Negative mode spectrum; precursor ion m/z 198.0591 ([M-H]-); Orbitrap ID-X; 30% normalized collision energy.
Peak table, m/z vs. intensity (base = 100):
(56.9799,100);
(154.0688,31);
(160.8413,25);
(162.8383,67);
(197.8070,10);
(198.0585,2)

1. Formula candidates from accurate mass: C9H13NO2S (-1.6 ppm), C4H14ClN5S (+2.7 ppm), C7H7F2N5 (-2.9 ppm), C6H11F2NO4 (+3.8 ppm)
2. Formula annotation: C9H13NO2S
3. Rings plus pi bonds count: 4
